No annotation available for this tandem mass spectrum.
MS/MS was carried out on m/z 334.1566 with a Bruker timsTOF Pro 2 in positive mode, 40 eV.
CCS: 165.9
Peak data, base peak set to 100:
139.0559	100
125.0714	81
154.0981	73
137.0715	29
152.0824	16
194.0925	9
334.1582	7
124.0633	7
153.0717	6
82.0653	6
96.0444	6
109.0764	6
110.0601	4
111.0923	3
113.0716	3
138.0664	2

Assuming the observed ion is [M+H]+, M is 334.1566 - 1.0073 = 333.1493 Da.
Formula: C17H20FN3O3, +1.4 ppm, RDBE 9 (one of 46 candidates at 10 ppm).
Candidate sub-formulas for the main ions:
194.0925 C9H12N3O2+, loss of C8H9FO
153.0717 C9H10FO+, loss of C8H11N3O2
152.0824 C7H10N3O+, loss of C10H11FO2
139.0559 C8H8FO+, loss of C9H13N3O2
137.0715 C7H9N2O+, loss of C10H12FNO2
125.0714 C6H9N2O+, loss of C11H12FNO2
124.0633 C6H8N2O+, loss of C11H13FNO2
96.0444 C5H6NO+, loss of C12H15FN2O2
82.0653 C5H8N+, loss of C12H13FN2O3
Spectrum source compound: COc1ccc(CCC(=O)N2CCc3c(O)nn(C)c3C2)cc1F, C17H20FN3O3.
